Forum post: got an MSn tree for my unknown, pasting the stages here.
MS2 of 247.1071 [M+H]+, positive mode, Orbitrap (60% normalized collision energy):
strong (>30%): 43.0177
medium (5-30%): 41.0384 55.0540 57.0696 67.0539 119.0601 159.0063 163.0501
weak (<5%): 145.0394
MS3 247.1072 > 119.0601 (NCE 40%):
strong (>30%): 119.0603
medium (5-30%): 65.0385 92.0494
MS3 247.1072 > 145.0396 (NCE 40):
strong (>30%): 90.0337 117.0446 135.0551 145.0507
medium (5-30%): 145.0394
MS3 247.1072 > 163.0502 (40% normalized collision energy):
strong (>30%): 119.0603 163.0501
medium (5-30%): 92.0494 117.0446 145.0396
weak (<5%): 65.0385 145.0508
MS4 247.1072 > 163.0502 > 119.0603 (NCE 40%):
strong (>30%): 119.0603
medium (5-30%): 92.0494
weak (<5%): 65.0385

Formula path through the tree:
C13H15N2O3+ -(C6H8O3)-> C7H7N2+
C13H15N2O3+ -(C5H10O2)-> C8H5N2O+
C13H15N2O3+ -(C5H8O)-> C8H7N2O2+ -(CO2)-> C7H7N2+
- MolecularFormula: C13H14N2O3
- Proposed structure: O=C(O)c1ccc2c(c1)ncn2CC1CCCO1
